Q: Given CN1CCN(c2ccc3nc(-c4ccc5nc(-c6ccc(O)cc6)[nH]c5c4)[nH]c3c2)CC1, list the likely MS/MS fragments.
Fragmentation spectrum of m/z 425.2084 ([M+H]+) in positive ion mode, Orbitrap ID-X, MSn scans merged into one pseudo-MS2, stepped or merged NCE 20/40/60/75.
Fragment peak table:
425.2083 (100, C25H25N6O+), 368.1505 (24, C22H18N5O+), 366.1352 (10, C22H16N5O+), 354.1354 (20, C21H16N5O+), 340.1227 (9), 326.1164 (31, C20H14N4O+), 133.0759 (20), 131.0602 (35), 106.0650 (23), 104.0494 (27), 70.0648 (11, C4H8N+), 58.0649 (13, C3H8N+)
